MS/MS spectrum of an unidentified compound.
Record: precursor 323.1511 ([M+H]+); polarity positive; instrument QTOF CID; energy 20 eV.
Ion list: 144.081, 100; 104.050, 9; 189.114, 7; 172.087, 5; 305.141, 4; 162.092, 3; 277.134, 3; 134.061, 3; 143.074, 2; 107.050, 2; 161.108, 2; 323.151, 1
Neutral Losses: H2O (water) to 305.141
Formula: C18H18N4O2
Smiles: CC(NC(=O)Cc1ccccc1O)c1cn(-c2ccccc2)nn1
